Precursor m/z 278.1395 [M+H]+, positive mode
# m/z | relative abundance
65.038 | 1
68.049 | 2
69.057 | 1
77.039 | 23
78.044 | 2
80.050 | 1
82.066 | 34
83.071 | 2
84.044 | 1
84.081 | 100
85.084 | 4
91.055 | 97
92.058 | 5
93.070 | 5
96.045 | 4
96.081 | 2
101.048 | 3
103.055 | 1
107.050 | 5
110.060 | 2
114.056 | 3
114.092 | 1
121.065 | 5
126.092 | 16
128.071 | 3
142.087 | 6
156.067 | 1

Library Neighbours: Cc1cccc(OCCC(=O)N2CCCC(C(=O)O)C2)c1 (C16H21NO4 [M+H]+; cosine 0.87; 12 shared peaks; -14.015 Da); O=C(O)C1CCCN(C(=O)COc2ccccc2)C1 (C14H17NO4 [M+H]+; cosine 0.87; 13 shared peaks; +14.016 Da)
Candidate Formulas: C12H20FNO5 (-1.2 ppm), C15H19NO4 (+2.9 ppm), C13H24FNS2 (-4.3 ppm), C8H16FN7O3 (+8.5 ppm), C12H23NO4S (-9.2 ppm); 16 CHNOPSFCl formulas within 10 ppm
Formula: C15H19NO4
Diagnostic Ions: 77.039 = phenyl
Smiles: Cc1ccc(OCC(=O)N2CCC(C)(C(=O)O)C2)cc1
Instrument: Bruker timsTOF Pro 2
Collision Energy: 60 eV
Ccs: 167.8
